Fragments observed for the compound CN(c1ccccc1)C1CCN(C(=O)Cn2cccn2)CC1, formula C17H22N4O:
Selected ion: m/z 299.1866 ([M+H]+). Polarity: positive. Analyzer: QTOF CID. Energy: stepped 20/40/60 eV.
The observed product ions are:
w (0-5%): 67.0545 / 82.0653 / 124.0765
m (5-30%): 84.0809 / 93.0574 / 96.0810 / 108.0811 / 109.0398 / 120.0811
s (30-100%): 81.0449 / 138.0669 / 192.1139 / 299.1869
Ion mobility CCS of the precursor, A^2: 163.0
